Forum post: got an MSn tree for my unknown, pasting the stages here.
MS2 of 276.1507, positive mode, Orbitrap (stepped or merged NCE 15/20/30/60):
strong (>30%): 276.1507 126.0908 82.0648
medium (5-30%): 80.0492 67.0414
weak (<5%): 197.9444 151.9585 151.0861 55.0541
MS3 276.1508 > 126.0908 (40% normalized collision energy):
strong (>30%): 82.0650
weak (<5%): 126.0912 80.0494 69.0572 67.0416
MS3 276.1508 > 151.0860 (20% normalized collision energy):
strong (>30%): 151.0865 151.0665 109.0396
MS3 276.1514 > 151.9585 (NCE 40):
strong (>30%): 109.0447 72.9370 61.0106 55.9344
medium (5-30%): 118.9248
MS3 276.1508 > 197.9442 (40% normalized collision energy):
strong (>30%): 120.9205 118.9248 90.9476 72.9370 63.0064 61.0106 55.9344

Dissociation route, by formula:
C15H19FN3O+ -(C7H8FN)-> C8H11N2O+
Question: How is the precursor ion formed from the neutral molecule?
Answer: [M+H]+
Question: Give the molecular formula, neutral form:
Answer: C15H18FN3O
Question: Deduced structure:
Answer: c1(F)cc(-c2noc(CCC3CCNC3)n2)ccc1C
